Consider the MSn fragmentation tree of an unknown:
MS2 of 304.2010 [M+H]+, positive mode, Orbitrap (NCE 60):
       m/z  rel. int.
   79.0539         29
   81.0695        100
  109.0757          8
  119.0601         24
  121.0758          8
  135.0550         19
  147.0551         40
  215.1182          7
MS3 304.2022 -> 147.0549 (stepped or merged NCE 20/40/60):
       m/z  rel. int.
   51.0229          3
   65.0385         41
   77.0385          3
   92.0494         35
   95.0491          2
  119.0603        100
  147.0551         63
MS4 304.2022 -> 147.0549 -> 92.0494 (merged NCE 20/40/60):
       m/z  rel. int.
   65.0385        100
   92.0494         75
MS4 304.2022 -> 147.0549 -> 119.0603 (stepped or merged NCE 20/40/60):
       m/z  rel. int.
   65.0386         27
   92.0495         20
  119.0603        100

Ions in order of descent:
C17H26N3O2+ -(C9H19NO)-> C8H7N2O+ -(C2HNO)-> C6H6N+
C17H26N3O2+ -(C9H19NO)-> C8H7N2O+ -(CO)-> C7H7N2+
Formula	C17H25N3O2
Smiles	c1(N2CC3CCC2C3)ccccc1NC(=O)NCCC(C)O
